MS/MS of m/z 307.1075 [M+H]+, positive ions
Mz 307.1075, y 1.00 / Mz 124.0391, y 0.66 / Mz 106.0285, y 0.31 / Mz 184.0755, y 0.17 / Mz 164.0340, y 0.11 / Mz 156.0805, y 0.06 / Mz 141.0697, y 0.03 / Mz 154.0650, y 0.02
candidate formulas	C18H14N2O3 (-0.7 ppm), C10H16ClFN6O2 (-1.7 ppm), C13H23ClN2S2 (+3.6 ppm), C11H11FN8O2 (+4.3 ppm); 25 CHNOPSFCl formulas within 5 ppm
formula	C18H14N2O3
name	2-(naphthalen-2-ylamino)-2-oxoethyl pyridine-3-carboxylate
smiles	O=C(COC(=O)c1cccnc1)Nc1ccc2ccccc2c1
instrument	Orbitrap ID-X
collision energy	NCE 20
